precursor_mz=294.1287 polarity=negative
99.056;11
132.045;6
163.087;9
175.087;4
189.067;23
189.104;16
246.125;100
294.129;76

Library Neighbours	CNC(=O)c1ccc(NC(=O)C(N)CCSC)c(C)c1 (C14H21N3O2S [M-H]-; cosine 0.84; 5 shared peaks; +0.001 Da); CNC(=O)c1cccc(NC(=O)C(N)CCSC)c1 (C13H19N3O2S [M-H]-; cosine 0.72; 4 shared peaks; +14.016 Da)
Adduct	[M-H]-
Neutral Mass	295.1354
Candidate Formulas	C22H17N (-0.4 ppm), C14H21N3O2S (+1.8 ppm), C12H26NO3PS (-3.8 ppm), C13H26ClNO2S (-4.4 ppm), C11H23Cl2N5 (+9.9 ppm); 23 CHNOPSFCl formulas within 10 ppm
Formula	C14H21N3O2S
Fragments	246.125 C13H16N3O2-, 189.104 C11H13N2O-, 189.067 C10H9N2O2-
Rdbe	6
Groups	amide, primary amine, thioether, benzene ring
Smiles	CNC(=O)c1ccc(C)c(NC(=O)C(N)CCSC)c1
Instrument	Bruker timsTOF Pro 2
Collision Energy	stepped 20/40/60 eV
Ccs	175.6
